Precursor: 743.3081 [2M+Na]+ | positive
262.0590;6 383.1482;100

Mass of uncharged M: 360.1586
Give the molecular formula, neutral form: C21H20N4O2
Write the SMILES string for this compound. Cc1cnc(C(=O)Nc2ccccc2C(=O)NCCc2ccccc2)cn1
Instrument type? Bruker timsTOF Pro 2
Collision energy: 60 eV
Collision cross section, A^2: 272.2
